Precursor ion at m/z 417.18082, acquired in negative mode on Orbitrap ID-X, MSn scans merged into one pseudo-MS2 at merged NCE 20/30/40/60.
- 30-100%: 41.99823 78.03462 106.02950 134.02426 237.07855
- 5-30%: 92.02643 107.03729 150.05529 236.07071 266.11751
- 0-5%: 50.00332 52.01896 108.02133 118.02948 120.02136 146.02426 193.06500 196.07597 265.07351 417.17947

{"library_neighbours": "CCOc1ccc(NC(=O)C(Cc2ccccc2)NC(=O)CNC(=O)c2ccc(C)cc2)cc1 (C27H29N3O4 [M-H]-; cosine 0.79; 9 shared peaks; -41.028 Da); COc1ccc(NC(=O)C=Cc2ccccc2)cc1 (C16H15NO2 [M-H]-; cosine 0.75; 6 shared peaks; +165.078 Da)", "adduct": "[M-H]-", "candidate_formulas": "C23H28F2N2OS (-2.3 ppm), C25H26N2O4 (-2.8 ppm), C19H31ClF4O3 (-4.0 ppm), C28H28ClF (+4.2 ppm), C18H26N8O2S (-4.4 ppm); 68 CHNOPSFCl formulas within 5 ppm", "formula": "C25H26N2O4", "precursor_ion": "C25H25N2O4-", "fragments": "237.07855 C15H11NO2-, 134.02426 C7H4NO2-, 106.02950 C6H4NO-, 78.03462 C5H4N-, 41.99823 CNO-", "smiles": "O=C(NC(Cc1ccccc1)C(=O)Nc1ccc(OCC)cc1)c1ccc(OC)cc1"}
